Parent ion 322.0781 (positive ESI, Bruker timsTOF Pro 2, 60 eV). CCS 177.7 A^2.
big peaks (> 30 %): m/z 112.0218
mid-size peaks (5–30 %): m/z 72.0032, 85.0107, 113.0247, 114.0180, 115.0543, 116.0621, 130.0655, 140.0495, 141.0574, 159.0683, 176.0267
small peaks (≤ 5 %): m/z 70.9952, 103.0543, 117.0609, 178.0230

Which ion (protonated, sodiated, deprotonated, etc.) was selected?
[M+H]+
Enter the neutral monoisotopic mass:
321.0703
Can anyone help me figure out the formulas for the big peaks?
176.0267 C10H7ClN+, 141.0574 C10H7N+, 140.0495 C10H6N+, 130.0655 C9H8N+, 116.0621 C9H8+, 115.0543 C9H7+, 112.0218 C5H6NS+, 103.0543 C8H7+
Ion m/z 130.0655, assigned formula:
C9H8N+
Which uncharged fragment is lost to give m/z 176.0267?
C5H10N2OS
Q: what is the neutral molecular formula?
C15H16ClN3OS
Detected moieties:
urea, benzene ring, thiazole, aryl chloride
Putative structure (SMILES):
Cc1cnc(CNC(=O)N2CCc3cc(Cl)ccc3C2)s1
Compound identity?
6-chloro-N-[(5-methyl-1,3-thiazol-2-yl)methyl]-1,2,3,4-tetrahydroisoquinoline-2-carboxamide
